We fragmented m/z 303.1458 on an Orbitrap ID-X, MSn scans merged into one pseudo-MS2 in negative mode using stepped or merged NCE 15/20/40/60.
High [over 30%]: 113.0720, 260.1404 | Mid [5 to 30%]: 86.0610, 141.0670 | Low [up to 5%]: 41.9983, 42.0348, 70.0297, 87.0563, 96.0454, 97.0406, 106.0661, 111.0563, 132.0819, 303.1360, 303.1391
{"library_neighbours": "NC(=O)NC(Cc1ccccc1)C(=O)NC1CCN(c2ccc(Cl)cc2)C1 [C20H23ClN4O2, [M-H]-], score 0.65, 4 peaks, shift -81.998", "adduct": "[M-H]-", "neutral_mass": "304.1535", "candidate_formulas": "C13H22F2N4S (-0.8 ppm), C11H24F3N2O2P (+1.1 ppm), C10H21ClN8O (+1.3 ppm), C15H20N4O3 (-1.5 ppm), C7H22ClFN8O2 (-2.5 ppm); 12 CHNOPSFCl formulas within 5 ppm", "formula": "C15H20N4O3", "smiles": "Cc1ccc(N2CCC(NC(=O)C(C)NC(N)=O)C2=O)cc1"}
